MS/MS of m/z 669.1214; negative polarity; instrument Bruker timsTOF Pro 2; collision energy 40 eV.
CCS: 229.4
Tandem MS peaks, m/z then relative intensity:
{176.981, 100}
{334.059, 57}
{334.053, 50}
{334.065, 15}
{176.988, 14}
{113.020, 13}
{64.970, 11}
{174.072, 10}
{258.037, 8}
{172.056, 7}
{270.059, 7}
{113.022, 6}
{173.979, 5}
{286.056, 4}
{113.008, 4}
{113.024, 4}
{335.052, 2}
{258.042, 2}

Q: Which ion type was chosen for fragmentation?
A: [2M-H]-
Q: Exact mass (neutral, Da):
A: 335.0639
Q: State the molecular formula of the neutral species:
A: C13H15F2NO5S
Q: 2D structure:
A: COCC1(C(=O)O)CCCN1S(=O)(=O)c1cccc(F)c1F
